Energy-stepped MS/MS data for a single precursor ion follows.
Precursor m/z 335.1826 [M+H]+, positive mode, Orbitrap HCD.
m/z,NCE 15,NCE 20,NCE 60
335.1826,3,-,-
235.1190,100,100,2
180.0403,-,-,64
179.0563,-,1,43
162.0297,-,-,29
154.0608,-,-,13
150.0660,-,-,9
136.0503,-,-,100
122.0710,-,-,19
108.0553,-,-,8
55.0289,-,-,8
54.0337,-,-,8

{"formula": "C15H22N6O3", "name": "3-butyl-7-methyl-8-[(3-oxopiperazin-1-yl)methyl]-2,3,6,7-tetrahydro-1H-purine-2,6-dione", "smiles": "CCCCn1c(=O)[nH]c(=O)c2c1nc(CN1CCNC(=O)C1)n2C"}
